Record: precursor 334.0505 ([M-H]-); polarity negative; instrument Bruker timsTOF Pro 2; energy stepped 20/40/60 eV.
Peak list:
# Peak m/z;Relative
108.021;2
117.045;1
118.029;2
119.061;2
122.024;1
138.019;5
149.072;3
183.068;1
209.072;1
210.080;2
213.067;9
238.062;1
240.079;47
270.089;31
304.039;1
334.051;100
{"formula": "C14H13N3O5S", "smiles": "c1cc([N+](=O)[O-])ccc1S(=O)(=O)Nc1cnc2c(c1)COCC2", "name": "4-nitro-N-{5H,7H,8H-pyrano[4,3-b]pyridin-3-yl}benzene-1-sulfonamide"}
